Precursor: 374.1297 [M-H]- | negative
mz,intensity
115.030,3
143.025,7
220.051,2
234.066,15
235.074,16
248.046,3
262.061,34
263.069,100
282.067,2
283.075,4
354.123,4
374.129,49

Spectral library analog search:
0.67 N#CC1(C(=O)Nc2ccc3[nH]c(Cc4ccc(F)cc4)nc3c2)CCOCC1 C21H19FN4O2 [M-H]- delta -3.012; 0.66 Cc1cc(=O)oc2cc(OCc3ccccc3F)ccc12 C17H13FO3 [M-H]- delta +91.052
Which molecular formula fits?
C22H18FN3O2
Which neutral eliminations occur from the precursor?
FH (hydrogen fluoride) to 354.123
Compound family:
Diazanaphthalenes / Benzodiazines
Identify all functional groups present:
phenol, aniline nitrogen, benzene ring, pyrimidine, aryl fluoride
Propose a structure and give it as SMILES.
n1cnc(Nc2cc(O)c(C)cc2F)c2ccc(OCc3ccccc3)cc12
MS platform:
Orbitrap ID-X
Collision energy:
stepped or merged NCE 20/30/60
